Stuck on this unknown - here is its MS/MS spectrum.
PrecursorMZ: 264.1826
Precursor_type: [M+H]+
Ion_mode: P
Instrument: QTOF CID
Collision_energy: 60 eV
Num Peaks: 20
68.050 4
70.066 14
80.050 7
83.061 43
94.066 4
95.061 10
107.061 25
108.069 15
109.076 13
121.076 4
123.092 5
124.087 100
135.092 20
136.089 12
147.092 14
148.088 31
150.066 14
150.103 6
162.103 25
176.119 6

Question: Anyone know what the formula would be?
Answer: C13H21N5O
Question: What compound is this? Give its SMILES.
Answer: CCNC(=O)N1CCC(Nc2cc(C)nc(C)n2)C1
